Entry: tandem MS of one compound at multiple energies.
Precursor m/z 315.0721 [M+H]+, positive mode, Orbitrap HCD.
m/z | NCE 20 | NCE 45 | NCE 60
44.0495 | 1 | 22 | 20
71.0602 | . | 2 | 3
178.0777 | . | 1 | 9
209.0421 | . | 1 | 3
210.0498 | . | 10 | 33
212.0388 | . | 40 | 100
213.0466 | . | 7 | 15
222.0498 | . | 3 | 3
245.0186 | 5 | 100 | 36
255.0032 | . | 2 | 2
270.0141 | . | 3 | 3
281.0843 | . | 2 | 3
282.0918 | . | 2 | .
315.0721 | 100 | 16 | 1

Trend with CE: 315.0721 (C17H16ClN2S+) dominant early, 212.0388 (C14H9Cl+) dominant late.
FRAGMENTS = 245.0186 C14H10ClS+, 213.0466 C14H10Cl+, 212.0388 C14H9Cl+, 210.0498 C14H10S+, 44.0495 C2H6N+
FORMULA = C17H15ClN2S
SMILES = Clc1ccc2c(c1)C(C1=NCCN1)c1ccccc1CS2
